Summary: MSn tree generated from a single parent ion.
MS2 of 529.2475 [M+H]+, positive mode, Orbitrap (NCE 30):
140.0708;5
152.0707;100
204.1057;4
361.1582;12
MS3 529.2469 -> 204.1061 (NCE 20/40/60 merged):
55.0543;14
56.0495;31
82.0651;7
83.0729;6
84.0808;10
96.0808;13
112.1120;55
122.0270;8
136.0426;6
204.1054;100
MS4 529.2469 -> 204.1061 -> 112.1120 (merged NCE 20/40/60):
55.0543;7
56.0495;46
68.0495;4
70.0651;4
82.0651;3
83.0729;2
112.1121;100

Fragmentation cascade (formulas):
C27H37N4O5S+ -(C18H19N3O3)-> C9H18NO2S+ -(C2H4O2S)-> C7H14N+
Which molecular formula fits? C27H36N4O5S. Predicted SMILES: CCS(=O)(=O)N1CCC(C(C)n2c(C)c(C(=O)NCc3c(OC)cc(C)[nH]c3=O)c3ccccc32)CC1.
